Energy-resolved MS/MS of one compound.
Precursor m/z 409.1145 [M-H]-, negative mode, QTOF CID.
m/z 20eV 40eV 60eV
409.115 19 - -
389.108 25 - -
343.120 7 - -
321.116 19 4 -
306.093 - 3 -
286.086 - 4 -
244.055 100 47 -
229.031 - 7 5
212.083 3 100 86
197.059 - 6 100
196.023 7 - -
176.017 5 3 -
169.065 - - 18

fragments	389.108 C21H17N4O2S-; 244.055 C12H10N3OS-; 212.083 C12H10N3O-
formula	C21H19FN4O2S
smiles	COc1ccc2c(C)cc3nnc(SC(C)C(=O)Nc4ccccc4F)n3c2c1
